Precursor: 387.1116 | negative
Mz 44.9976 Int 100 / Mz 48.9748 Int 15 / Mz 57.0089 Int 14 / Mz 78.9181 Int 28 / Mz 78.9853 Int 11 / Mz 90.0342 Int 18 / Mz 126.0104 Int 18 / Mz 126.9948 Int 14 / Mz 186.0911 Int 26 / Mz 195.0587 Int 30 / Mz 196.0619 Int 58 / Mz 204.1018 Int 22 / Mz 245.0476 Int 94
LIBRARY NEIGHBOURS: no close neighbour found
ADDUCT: [M+HCOO]-
CANDIDATE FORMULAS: C10H15FN10OS (-0.3 ppm), C19H19ClN2O2 (-0.3 ppm), C11H21Cl2FN6O (-1.2 ppm), C12H19ClN8S (-2.3 ppm); 36 CHNOPSFCl formulas within 5 ppm
FORMULA: C19H19ClN2O2
FRAGMENTS: 245.0476 C13H10ClN2O-
SMILES: O=C(Nc1ccccc1)c1ccc(Cl)c(NC(=O)C2CCCC2)c1
INSTRUMENT: Orbitrap ID-X
COLLISION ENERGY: 60% (normalized)
